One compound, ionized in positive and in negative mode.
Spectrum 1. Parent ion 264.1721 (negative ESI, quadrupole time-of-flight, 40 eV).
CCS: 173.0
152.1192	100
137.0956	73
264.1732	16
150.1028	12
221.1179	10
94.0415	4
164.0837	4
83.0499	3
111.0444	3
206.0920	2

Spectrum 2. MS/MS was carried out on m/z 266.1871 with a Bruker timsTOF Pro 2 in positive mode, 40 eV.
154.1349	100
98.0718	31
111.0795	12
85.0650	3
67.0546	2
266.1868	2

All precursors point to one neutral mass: 265.1794 from 264.1721 as [M-H]-; 265.1798 from 266.1871 as [M+H]+.
- MolecularFormula: C14H23N3O2
- Label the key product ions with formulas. from the [M+H]+ precursor, 154.1349 C8H16N3+; 98.0718 C4H8N3+
- Annotated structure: CC(C)Cc1cc(NC(=O)C2CCOCC2)n(C)n1
- What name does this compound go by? N-[1-methyl-3-(2-methylpropyl)-1H-pyrazol-5-yl]oxane-4-carboxamide
